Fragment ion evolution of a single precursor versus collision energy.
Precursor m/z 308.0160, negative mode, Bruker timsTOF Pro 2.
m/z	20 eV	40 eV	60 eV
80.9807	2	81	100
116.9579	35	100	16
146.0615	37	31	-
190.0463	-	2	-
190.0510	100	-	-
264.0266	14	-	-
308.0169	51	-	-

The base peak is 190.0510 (C10H8NO3-) when the collision energy is low and 80.9807 (C4HS-) when it is high.
ADDUCT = [M-H]-
FORMULA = C14H12ClNO3S
SMILES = Cc1cc(NC(=O)c2ccc(Cl)s2)cc(C(=O)O)c1C
